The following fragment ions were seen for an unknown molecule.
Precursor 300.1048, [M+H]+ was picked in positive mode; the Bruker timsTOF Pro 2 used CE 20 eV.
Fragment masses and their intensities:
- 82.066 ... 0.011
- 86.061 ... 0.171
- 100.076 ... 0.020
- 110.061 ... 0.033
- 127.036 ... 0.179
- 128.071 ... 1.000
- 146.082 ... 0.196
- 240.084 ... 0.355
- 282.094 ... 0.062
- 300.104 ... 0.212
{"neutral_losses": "H2O (water) to 282.094, C2H4O2 (acetic acid) to 240.084", "formula": "C14H15F2NO4", "name": "2-{4-[2-(2,5-difluorophenyl)acetyl]morpholin-2-yl}acetic acid", "smiles": "O=C(O)CC1CN(C(=O)Cc2cc(F)ccc2F)CCO1"}
